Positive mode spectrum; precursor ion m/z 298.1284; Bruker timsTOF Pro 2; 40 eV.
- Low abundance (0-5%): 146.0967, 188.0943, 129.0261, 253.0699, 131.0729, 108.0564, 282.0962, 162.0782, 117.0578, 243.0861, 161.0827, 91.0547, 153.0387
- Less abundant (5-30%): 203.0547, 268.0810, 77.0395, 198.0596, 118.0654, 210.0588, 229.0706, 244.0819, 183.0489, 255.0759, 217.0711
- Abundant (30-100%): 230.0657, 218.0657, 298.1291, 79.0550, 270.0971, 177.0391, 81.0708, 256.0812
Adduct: [M+H]+
Candidate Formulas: C13H14F3N5 (+3.3 ppm), C10H21ClFN5S (+7.1 ppm), C12H24FNO2S2 (-7.2 ppm); 24 CHNOPSFCl formulas within 10 ppm
Formula: C13H14F3N5
Smiles: C(F)(F)(F)c1nc2nc(C)cc(N3CCCC4CC43)n2n1
